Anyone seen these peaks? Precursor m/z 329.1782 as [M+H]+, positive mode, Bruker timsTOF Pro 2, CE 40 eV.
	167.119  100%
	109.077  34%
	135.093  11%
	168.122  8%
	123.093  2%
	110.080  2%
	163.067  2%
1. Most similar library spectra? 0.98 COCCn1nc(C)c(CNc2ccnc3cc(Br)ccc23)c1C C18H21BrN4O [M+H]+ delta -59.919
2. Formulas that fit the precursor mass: C20H25ClN2 (+0.9 ppm), C10H23ClF2N8 (+2.1 ppm), C18H21FN4O (+3.0 ppm), C18H29FS2 (+4.4 ppm), C17H29ClN2S (-9.4 ppm); 38 CHNOPSFCl formulas within 10 ppm
3. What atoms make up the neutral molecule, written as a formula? C18H21FN4O
4. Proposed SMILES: COCCn1nc(C)c(CNc2ccnc3cc(F)ccc23)c1C
